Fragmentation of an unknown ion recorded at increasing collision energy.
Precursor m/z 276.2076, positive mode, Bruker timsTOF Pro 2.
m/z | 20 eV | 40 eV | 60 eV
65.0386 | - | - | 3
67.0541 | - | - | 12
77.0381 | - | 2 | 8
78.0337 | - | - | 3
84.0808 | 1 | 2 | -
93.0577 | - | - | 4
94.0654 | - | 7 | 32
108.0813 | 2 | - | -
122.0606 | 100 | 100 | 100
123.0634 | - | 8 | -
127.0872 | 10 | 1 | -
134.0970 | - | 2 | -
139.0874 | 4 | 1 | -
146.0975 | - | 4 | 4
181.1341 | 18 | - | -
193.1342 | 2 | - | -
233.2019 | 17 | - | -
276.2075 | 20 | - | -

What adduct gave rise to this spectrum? [M+H]+
Fragmentation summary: 181.1341 C10H17N2O+, 127.0872 C6H11N2O+, 122.0606 C7H8NO+, 94.0654 C6H8N+, 67.0541 C5H7+
Composition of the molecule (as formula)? C16H25N3O
SMILES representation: Cc1ccc(C(=O)N2CCC(NCC3CC3)CC2)n1C
Library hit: N-(cyclopropylmethyl)-1-(1,5-dimethyl-1H-pyrrole-2-carbonyl)piperidin-4-amine
